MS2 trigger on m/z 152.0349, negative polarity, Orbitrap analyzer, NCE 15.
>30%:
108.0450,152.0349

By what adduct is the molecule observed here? [M-H]-. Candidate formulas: C5H9F2NS (-1.3 ppm), C7H7NO3 (-2.7 ppm). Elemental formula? C7H7NO3. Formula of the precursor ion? C7H6NO3-. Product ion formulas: 108.0450 C6H6NO-. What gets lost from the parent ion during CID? CO2 (carbon dioxide) to 108.0450. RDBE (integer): 5. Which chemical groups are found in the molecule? carboxylic acid; phenol; aniline nitrogen; benzene ring. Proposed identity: 2-Amino-3-hydroxybenzoic acid. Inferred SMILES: Nc1c(O)cccc1C(=O)O.
